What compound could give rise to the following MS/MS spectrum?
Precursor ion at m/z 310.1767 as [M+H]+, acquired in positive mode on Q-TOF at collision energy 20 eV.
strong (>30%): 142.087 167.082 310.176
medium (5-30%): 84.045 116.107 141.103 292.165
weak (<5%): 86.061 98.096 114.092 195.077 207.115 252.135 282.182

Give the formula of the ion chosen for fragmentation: C15H24N3O4+. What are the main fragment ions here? 167.082 C8H11N2O2+; 142.087 C7H12NO2+; 141.103 C7H13N2O+; 116.107 C6H14NO+; 84.045 C4H6NO+. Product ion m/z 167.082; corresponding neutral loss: C7H13NO2. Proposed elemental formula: C15H23N3O4. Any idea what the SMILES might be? CC1CN(C(=O)C(=O)Nc2cc(C(C)(C)C)on2)CC(C)O1.
